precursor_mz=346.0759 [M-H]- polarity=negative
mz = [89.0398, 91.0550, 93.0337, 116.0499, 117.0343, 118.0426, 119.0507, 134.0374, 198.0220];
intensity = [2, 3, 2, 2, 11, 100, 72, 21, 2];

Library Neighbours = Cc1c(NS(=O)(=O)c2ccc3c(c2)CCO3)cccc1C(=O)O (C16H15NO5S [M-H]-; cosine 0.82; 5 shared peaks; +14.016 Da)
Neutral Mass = 347.0827
Formula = C17H17NO5S
Smiles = O=C(O)c1cccc(CCNS(=O)(=O)c2ccc3c(c2)CCO3)c1
Instrument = Bruker timsTOF Pro 2
Collision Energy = 60 eV
Ccs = 172.8
